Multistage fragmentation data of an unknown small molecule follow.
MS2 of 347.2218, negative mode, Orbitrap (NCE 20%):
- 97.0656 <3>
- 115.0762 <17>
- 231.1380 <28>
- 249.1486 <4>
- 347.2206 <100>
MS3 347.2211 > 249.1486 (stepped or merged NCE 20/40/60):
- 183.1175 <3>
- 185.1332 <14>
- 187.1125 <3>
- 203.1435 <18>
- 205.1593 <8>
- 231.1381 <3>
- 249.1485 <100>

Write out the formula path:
C21H31O4- -(C6H10O)-> C15H21O3-
1. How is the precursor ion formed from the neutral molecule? [M-H]-
2. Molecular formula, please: C21H32O4
3. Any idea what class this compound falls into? Prenol lipids / Sesquiterpenoids
4. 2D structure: C1C(C(=C)C(=O)O)CC2C(=C)CCCC2(C)C1OC(=O)CC(C)CC
